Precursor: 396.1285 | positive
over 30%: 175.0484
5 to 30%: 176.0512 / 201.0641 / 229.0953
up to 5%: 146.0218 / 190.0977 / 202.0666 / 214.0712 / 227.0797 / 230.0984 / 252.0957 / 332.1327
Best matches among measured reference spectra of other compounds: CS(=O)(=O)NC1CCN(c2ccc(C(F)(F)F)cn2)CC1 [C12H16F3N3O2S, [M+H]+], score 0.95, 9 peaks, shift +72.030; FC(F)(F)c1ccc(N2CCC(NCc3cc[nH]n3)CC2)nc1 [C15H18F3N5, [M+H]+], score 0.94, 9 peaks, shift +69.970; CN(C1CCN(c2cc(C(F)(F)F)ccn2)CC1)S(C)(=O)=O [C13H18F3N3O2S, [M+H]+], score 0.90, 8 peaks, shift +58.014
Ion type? [M+H]+
Mass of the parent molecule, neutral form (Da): 395.1205
Which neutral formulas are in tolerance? C17H16F3N5O3 (+1.8 ppm), C12H25ClF3N5S2 (+5.1 ppm), C13H22ClF4N3O4 (-5.8 ppm), C16H24Cl2FN3O3 (+8.5 ppm); 141 CHNOPSFCl formulas within 10 ppm
What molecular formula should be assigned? C17H16F3N5O3
Candidate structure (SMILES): c1(C(=O)NC2CCN(c3ccc(C(F)(F)F)cn3)CC2)cnc(C(=O)O)cn1
Known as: 5-({1-[5-(trifluoromethyl)pyridin-2-yl]piperidin-4-yl}carbamoyl)pyrazine-2-carboxylic acid
Instrument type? Bruker timsTOF Pro 2
Which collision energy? 40 eV
Collision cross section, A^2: 195.1
